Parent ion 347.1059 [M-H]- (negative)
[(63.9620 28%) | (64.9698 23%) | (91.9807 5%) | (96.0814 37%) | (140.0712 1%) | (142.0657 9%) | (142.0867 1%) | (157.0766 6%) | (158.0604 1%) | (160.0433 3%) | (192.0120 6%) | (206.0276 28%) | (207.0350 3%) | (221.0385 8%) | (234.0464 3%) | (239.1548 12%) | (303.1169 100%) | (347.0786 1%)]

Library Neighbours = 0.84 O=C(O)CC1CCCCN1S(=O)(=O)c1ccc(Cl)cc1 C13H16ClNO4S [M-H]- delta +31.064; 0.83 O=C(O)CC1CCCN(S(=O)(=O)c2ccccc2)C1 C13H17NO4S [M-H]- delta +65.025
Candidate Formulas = C11H23Cl2FN4O3 (+0.2 ppm), C17H20N2O4S (-3.5 ppm), C13H16N8O2S (+4.3 ppm), C17H17F5O2 (-4.9 ppm); 46 CHNOPSFCl formulas within 5 ppm
Formula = C17H20N2O4S
Fragments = 303.1169 C16H19N2O2S-; 96.0814 C6H10N-; 63.9620 O2S-
Neutral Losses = CO2 (carbon dioxide) to 303.1169
Smiles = CCC1C(C(=O)O)CCN1S(=O)(=O)c1c(C)ccc2cccnc12
Instrument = Orbitrap ID-X
Collision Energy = NCE 30%
